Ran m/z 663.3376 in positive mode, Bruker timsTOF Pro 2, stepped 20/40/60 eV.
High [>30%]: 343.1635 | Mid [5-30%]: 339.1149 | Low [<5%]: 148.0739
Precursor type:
[2M+Na]+
What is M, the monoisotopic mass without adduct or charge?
320.1736
What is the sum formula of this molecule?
C17H24N2O4
Major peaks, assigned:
343.1635 C17H24N2NaO4+, 148.0739 C7H11NNaO+
Functional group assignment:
carboxylic acid; urea; benzene ring; piperidine
Output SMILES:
CCOc1ccccc1CNC(=O)N1CCC(C)C(C(=O)O)C1
